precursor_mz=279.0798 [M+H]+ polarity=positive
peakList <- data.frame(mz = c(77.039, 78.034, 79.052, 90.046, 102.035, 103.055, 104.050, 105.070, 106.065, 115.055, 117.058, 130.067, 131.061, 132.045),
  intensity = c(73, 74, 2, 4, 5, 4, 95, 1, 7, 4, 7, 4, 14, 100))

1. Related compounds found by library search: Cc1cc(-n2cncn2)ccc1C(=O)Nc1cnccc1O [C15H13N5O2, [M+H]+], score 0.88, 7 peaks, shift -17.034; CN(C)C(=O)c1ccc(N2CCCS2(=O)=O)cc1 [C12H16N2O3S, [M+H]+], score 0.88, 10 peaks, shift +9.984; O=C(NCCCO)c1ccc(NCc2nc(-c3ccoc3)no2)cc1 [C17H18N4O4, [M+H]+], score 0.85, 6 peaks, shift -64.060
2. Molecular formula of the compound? C13H14N2O3S
3. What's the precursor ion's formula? C13H15N2O3S+
4. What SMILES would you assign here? C#CCNC(=O)c1ccc(N2CCCS2(=O)=O)cc1
5. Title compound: 4-(1,1-dioxo-1lambda6,2-thiazolidin-2-yl)-N-(prop-2-yn-1-yl)benzamide
6. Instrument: Bruker timsTOF Pro 2
7. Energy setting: 60 eV
8. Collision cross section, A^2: 165.7
